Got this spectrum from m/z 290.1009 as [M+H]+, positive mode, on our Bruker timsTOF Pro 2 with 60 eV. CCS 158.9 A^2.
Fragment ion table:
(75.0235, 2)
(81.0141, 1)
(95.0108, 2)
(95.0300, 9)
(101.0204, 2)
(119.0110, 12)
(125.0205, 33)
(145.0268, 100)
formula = C13H14F3NO3
smiles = COC(=O)C1CC(O)CN1Cc1cc(F)c(F)c(F)c1
